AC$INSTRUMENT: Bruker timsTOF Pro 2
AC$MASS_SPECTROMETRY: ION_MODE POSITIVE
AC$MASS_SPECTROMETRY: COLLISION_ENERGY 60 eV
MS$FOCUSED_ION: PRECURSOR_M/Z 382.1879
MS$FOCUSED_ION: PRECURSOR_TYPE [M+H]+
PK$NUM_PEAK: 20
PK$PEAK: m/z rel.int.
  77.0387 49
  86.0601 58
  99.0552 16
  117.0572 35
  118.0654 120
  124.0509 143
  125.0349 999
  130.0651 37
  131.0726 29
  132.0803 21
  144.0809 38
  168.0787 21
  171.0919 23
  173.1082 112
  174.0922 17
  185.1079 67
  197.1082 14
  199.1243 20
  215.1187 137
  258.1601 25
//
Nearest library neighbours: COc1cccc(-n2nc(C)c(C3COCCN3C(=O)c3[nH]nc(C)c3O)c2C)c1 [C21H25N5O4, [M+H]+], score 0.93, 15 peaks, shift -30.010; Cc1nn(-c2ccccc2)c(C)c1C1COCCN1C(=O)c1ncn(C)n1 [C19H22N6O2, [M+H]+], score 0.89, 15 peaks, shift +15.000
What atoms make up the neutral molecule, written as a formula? C20H23N5O3
What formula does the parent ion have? C20H24N5O3+
Fragment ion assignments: 215.1187 C13H15N2O+, 185.1079 C12H13N2+, 173.1082 C11H13N2+, 125.0349 C5H5N2O2+, 124.0509 C5H6N3O+
Which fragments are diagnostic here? 77.0387 = phenyl
Annotation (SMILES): Cc1n[nH]c(C(=O)N2CCOCC2c2c(C)nn(-c3ccccc3)c2C)c1O
